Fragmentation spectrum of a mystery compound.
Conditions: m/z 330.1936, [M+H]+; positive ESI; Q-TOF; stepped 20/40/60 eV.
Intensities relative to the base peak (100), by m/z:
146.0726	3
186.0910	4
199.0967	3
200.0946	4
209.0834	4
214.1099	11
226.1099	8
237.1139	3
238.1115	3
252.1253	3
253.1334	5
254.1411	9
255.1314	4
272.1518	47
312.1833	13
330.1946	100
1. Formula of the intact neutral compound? C17H23N5O2
2. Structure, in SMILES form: n1cc(-c2cnc(N3CCCC(O)C3)nc2)ccc1NC(C)CO
3. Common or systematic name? 1-[5-(6-{[(2S)-1-hydroxypropan-2-yl]amino}pyridin-3-yl)pyrimidin-2-yl]piperidin-3-ol
